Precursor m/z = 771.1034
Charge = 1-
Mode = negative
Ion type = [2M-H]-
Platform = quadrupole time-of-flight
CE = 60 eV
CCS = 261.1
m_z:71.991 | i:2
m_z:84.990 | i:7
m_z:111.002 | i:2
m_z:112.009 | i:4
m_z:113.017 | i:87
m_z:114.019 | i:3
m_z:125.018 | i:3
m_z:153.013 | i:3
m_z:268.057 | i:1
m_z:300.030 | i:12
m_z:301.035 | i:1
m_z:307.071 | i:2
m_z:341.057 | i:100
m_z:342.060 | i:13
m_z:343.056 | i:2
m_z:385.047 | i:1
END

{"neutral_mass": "386.0548", "formula": "C16H13F3N2O4S", "smiles": "O=C(O)c1csc(CNC(=O)C2CC2c2ccccc2OC(F)(F)F)n1", "name": "2-[({2-[2-(trifluoromethoxy)phenyl]cyclopropyl}formamido)methyl]-1,3-thiazole-4-carboxylic acid"}
